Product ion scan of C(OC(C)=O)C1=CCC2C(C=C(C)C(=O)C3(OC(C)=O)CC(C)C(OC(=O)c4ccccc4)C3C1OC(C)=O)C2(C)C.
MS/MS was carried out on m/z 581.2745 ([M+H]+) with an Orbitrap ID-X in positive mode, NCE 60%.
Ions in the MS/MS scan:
No.        m/z        Intensity
================================
1          95.0494    26
2          105.0338   100
3          105.0702   11
4          165.0707   13
5          167.0864   17
6          179.0865   23
7          180.0943   17
8          181.1022   24
9          193.1022   26
10         194.1100   24
11         195.1178   20
12         207.1182   12
13         208.1257   15
14         209.1338   22
15         221.1341   17
16         249.1290   16
